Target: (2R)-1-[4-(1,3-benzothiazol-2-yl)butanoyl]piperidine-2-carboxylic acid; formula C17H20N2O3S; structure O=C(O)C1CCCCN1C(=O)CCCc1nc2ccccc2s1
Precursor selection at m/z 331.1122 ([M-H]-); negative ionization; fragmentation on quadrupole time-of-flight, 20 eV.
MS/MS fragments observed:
# tall [30-100%]
128.071 [C6H10NO2-] 331.112 [C17H19N2O3S-]
# medium [5-30%]
126.092 [C7H12NO-] 286.075
# short [0-5%]
148.022 [C8H6NS-]
